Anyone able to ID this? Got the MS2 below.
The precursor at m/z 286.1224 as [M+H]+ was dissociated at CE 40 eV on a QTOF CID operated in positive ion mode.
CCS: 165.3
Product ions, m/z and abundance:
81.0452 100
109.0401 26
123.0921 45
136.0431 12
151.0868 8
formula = C12H19N3O3S
smiles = C1C(S(C)(=O)=O)CN1C(=O)Cc1ccn(C(C)C)n1
